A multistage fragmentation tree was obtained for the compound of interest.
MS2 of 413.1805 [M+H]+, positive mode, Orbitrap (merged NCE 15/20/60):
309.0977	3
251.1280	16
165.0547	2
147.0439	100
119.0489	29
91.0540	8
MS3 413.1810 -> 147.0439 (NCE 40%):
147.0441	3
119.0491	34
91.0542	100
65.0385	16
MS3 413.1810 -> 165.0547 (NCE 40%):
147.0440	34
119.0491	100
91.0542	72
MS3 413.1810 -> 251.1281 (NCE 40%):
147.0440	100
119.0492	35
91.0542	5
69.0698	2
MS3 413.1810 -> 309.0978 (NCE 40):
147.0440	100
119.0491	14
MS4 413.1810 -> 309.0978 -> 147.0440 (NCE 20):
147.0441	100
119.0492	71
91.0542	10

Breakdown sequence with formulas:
C20H29O9+ -(C11H22O7)-> C9H7O2+
C20H29O9+ -(C11H20O6)-> C9H9O3+
C20H29O9+ -(C6H10O5)-> C14H19O4+
Best-fit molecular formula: C20H28O9. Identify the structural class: Fatty acyl glycosides. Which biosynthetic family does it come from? Shikimates and Phenylpropanoids / Phenylpropanoids (C6-C3). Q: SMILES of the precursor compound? CC(CC(C)OC1OC(CO)C(O)C(O)C1O)OC(=O)C=Cc1ccc(O)cc1.
